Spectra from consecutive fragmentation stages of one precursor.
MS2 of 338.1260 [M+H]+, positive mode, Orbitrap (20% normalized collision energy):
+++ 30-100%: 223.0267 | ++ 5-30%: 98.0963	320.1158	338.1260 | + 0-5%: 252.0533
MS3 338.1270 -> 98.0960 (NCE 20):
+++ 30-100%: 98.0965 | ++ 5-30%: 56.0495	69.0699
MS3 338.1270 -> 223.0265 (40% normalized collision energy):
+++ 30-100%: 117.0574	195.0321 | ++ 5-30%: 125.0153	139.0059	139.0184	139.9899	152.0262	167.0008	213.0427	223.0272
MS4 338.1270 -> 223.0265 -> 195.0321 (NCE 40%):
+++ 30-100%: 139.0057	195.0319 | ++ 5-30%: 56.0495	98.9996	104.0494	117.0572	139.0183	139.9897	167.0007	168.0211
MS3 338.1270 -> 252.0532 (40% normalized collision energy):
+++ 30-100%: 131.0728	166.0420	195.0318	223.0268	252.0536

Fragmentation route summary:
C16H21ClN3O3+ -(C10H9ClN2O3)-> C6H12N+
C16H21ClN3O3+ -(C6H13NO)-> C10H8ClN2O2+ -(CO)-> C9H8ClN2O+
C16H21ClN3O3+ -(C5H10O)-> C11H11ClN3O2+
Question: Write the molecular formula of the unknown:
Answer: C16H20ClN3O3
Question: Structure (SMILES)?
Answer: CC1CCN(C(=O)c2cc(N3CCNC3=O)ccc2Cl)CC1O
Question: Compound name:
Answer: 1-[4-chloro-3-(3-hydroxy-4-methylpiperidine-1-carbonyl)phenyl]imidazolidin-2-one
